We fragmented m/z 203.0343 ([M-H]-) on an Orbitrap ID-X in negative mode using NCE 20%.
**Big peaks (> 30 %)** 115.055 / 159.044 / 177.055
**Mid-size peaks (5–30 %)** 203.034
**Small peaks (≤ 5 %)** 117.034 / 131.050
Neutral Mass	204.0423
Candidate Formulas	C5H9N4O3P (+1.7 ppm), C6H8F4O3 (+3.0 ppm), C11H8O4 (-3.3 ppm); 6 CHNOPSFCl formulas within 5 ppm
Formula	C11H8O4
Neutral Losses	CO2 (carbon dioxide) to 159.044
Smiles	Cc1c(C(=O)O)oc(=O)c2ccccc12
